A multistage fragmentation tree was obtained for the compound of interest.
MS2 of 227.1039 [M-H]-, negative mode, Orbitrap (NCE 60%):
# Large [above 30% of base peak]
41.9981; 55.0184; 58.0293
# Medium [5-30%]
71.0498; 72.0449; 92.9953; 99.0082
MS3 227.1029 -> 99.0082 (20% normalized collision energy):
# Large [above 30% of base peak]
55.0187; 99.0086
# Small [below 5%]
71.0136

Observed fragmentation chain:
C10H15N2O4- -(C6H12N2O)-> C4H3O3-
{"formula": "C10H16N2O4", "smiles": "CC(=O)N1CCN(C(=O)CCC(=O)O)CC1", "name": "4-(4-acetylpiperazin-1-yl)-4-oxobutanoic acid"}
